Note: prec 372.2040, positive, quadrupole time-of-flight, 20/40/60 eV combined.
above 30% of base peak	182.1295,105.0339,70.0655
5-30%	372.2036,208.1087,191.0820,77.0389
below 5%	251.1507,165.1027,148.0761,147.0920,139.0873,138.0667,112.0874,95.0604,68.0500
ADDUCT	[M+H]+
FORMULA	C19H25N5O3
SMILES	CC(C)c1nc(C2CCCN2C(=O)NCCNC(=O)c2ccccc2)no1
